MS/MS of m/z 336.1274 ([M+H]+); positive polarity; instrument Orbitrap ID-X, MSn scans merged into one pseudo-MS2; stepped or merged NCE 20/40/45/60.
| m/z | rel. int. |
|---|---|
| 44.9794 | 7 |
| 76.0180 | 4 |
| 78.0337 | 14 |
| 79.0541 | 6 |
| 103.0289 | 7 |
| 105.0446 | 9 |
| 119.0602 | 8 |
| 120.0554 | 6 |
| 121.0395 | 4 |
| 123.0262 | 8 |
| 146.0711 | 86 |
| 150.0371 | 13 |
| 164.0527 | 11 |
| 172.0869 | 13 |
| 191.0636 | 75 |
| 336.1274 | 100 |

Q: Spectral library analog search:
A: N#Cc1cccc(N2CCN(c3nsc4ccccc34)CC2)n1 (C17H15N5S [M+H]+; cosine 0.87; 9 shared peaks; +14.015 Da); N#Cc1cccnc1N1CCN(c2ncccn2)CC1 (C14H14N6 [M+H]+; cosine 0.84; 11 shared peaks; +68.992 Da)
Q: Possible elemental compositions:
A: C12H24F3NO2S2 (+0.2 ppm), C10H18F5N5S (-0.5 ppm), C9H21Cl2F2N7 (-0.7 ppm), C18H17N5S (-1.0 ppm); 27 CHNOPSFCl formulas within 5 ppm
Q: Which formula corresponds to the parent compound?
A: C18H17N5S
Q: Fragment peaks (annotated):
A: 191.0636 C10H11N2S+, 172.0869 C10H10N3+, 150.0371 C8H8NS+, 146.0711 C8H8N3+, 119.0602 C7H7N2+, 105.0446 C6H5N2+, 103.0289 C6H3N2+, 78.0337 C5H4N+
Q: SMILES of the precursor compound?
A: Cc1cccc2sc(N3CCN(c4ncccc4C#N)CC3)nc12
